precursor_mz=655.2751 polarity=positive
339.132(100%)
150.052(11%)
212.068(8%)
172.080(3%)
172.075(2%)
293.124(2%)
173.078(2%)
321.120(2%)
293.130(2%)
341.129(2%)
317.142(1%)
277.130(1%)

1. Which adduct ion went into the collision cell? [2M+Na]+
2. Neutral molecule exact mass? 316.1423
3. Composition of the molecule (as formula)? C17H20N2O4
4. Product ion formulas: 339.132 C17H20N2NaO4+; 150.052 C6H9NNaO2+
5. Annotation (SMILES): c1ccc2c(C(=O)N3CCCC(O)(C(=O)O)C3)cn(CC)c2c1
6. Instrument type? Bruker timsTOF Pro 2
7. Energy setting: 40 eV
8. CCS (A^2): 252.2
